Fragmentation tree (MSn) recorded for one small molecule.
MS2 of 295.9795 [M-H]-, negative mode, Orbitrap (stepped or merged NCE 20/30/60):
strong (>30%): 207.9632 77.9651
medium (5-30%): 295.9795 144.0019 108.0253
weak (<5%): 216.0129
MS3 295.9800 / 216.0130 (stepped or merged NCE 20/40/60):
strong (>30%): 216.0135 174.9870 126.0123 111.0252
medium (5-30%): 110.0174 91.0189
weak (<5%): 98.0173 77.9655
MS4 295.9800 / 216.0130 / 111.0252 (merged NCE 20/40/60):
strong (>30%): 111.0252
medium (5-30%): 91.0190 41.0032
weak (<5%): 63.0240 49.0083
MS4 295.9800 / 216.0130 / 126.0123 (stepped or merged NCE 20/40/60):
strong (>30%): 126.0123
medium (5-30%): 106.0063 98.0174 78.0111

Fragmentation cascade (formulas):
C9H8ClFNO5S-, minus CHClO2 gives C8H7FNO3S-
Deduce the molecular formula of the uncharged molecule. C9H9ClFNO5S. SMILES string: O=C(O)C(O)CNS(=O)(=O)c1cc(F)ccc1Cl. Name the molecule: (2S)-3-(2-chloro-5-fluorobenzenesulfonamido)-2-hydroxypropanoic acid.
